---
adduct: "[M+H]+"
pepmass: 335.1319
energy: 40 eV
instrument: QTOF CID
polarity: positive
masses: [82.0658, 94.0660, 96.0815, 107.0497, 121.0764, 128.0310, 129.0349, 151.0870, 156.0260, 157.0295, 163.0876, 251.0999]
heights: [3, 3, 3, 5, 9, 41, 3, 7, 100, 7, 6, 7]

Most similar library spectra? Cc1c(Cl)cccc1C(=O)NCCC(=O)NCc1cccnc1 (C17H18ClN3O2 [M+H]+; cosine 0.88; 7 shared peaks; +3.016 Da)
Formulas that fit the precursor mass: C11H14N10O3 (-1.2 ppm), C16H16F2N4O2 (+1.5 ppm), C12H22ClF3N2O3 (-7.4 ppm), C13H20F2N4O2S (-8.6 ppm), C14H26Cl2F2O2 (-9.5 ppm); 68 CHNOPSFCl formulas within 10 ppm
Determine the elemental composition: C16H16F2N4O2
Which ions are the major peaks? 251.0999 C13H13F2N2O+, 156.0260 C7H4F2NO+, 151.0870 C8H11N2O+, 128.0310 C6H4F2N+, 121.0764 C7H9N2+
Structure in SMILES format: Cc1nnc(C23CCC2CCN3C(=O)c2ccc(C(F)F)nc2)o1
